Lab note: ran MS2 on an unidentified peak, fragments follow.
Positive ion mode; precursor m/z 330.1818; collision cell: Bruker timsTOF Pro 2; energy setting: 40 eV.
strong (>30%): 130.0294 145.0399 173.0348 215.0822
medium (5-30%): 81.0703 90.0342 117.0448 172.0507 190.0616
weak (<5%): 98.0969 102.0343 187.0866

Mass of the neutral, [M+H]+ basis: 330.1818 - 1.0073 = 329.1745 Da
36 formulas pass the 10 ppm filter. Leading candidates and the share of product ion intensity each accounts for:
C18H23N3O3 +1.8 ppm, 100%
C14H27F3NO2P +4.2 ppm, 73%
C14H19N9O +9.9 ppm, 59%
Top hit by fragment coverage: C18H23N3O3 [+1.8 ppm, RDBE 9]
Subformula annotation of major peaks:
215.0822 C12H11N2O2+, loss of C6H13NO
173.0348 C9H5N2O2+, loss of C9H19NO
172.0507 C9H6N3O+, loss of C9H18O2
145.0399 C8H5N2O+, loss of C10H19NO2
130.0294 C8H4NO+, loss of C10H20N2O2
117.0448 C7H5N2+, loss of C11H19NO3
81.0703 C6H9+, loss of C12H15N3O3
Which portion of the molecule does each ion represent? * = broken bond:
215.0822 *C(=O)c1nn(C(C)C)c(=O)c2ccccc12
173.0348 *C(=O)c1nn(*)c(=O)c2ccccc12
145.0399 *c1nn(*)c(=O)c2ccccc12
81.0703 *C1CCCCC1*
We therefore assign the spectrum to CC(C)n1nc(C(=O)NC2CCCCC2O)c2ccccc2c1=O, a compound of formula C18H23N3O3.
